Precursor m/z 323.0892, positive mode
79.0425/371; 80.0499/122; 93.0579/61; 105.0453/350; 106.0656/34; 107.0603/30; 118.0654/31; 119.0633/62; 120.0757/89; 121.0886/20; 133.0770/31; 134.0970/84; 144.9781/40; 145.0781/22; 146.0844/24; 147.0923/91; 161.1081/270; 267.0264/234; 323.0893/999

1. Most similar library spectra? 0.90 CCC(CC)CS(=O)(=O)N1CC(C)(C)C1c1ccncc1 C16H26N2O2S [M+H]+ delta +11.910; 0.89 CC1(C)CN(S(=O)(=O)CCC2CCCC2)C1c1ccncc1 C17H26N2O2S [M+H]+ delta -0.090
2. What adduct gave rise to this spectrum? [M+H]+
3. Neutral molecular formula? C15H18N2O2S2
4. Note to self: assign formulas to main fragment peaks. 267.0264 C11H11N2O2S2+, 161.1081 C10H13N2+, 147.0923 C9H11N2+, 134.0970 C9H12N+, 105.0453 C6H5N2+, 93.0579 C6H7N+, 80.0499 C5H6N+, 79.0425 C5H5N+
5. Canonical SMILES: Cc1csc(S(=O)(=O)N2CC(C)(C)C2c2ccncc2)c1
6. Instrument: Bruker timsTOF Pro 2
7. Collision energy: stepped 20/40/60 eV
8. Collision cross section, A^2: 177.0
